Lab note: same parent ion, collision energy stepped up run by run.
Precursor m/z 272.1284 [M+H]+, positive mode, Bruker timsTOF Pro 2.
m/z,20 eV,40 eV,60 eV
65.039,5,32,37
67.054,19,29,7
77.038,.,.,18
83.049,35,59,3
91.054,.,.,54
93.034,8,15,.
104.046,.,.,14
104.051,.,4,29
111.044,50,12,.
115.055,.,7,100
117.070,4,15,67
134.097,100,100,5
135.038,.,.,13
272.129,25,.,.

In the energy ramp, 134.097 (C9H12N+) starts as the base peak and 115.055 (C9H7+) ends as it.
What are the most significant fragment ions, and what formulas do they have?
134.097 C9H12N+, 117.070 C9H9+, 115.055 C9H7+, 111.044 C6H7O2+, 104.051 C7H6N+, 93.034 C6H5O+, 91.054 C7H7+, 83.049 C5H7O+
Chemical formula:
C16H17NO3
Please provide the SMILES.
O=C(O)C12CC(C(=O)NC3(c4ccccc4)CC3)(C1)C2
